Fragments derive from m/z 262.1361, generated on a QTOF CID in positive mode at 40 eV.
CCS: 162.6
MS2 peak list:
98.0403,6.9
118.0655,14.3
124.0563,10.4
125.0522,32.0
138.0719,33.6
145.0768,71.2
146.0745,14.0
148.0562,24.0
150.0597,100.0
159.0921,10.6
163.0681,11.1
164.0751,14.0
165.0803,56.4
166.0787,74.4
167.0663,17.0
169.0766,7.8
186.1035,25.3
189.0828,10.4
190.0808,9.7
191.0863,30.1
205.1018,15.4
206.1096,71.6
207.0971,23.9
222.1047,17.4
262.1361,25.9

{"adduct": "[M+H]+", "formula": "C14H16FN3O", "groups": "amide; benzene ring; pyrazole; aryl fluoride", "smiles": "CCC(=O)Nc1ccc(-n2nc(C)cc2C)c(F)c1"}
